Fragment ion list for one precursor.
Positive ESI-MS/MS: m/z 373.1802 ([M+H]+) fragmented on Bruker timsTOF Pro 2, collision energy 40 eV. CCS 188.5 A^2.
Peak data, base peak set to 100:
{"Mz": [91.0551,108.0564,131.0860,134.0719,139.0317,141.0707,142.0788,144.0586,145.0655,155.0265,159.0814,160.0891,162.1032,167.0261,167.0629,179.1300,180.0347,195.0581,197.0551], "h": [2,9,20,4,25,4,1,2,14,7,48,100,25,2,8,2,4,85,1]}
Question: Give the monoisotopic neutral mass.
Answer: 372.1717
Question: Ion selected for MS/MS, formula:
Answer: C20H26ClN4O+
Question: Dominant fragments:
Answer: 195.0581 C11H12ClO+, 159.0814 C11H11O+, 139.0317 C8H8Cl+
Question: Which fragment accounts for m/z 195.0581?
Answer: C11H12ClO+
Question: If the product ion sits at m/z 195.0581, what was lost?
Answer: C9H14N4
Question: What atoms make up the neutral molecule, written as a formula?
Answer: C20H25ClN4O
Question: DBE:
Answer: 10
Question: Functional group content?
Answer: secondary amine; aniline nitrogen; benzene ring; piperidine; pyrimidine; aryl chloride
Question: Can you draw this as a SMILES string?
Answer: Cc1cc(Cl)c2c(c1)C(NC1CCN(c3ncccn3)CC1)CCCO2
Question: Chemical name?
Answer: N-(9-chloro-7-methyl-2,3,4,5-tetrahydro-1-benzoxepin-5-yl)-1-(pyrimidin-2-yl)piperidin-4-amine
